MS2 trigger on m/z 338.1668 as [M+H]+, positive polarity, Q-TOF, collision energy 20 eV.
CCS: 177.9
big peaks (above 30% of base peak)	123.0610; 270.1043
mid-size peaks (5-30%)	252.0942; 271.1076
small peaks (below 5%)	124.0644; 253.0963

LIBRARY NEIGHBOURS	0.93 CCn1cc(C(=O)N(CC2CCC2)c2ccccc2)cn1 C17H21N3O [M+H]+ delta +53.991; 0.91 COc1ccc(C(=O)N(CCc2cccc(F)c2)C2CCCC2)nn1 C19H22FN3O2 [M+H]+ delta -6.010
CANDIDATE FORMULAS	C20H20FN3O (+1.4 ppm), C10H18F3N9O (+2.6 ppm), C15H29ClNO3P (+6.4 ppm); 37 CHNOPSFCl formulas within 10 ppm
FORMULA	C20H20FN3O
FRAGMENTS	270.1043 C15H13FN3O+, 252.0942 C15H11FN3+, 123.0610 C8H8F+
RDBE	12
SMILES	N#Cc1ccc(C(=O)N(CCc2cccc(F)c2)C2CCCC2)nc1
